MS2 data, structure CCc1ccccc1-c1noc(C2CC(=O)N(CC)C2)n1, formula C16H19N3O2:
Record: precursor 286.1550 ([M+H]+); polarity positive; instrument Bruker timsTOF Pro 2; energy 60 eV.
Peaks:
High, above 30% of base peak: 84.0450 [C4H6NO+], 103.0548 [C8H7+], 130.0655, 132.0685 [C8H8N2+]
Mid, 5-30%: 77.0392 [C6H5+], 83.0377 [C4H5NO+], 84.0817 [C5H10N+], 104.0520, 112.0759 [C6H10NO+], 128.0504, 147.0916 [C9H11N2+]
Low, below 5%: 82.0657 [C5H8N+], 94.0293 [C5H4NO+], 120.0805
CCS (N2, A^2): 175.8
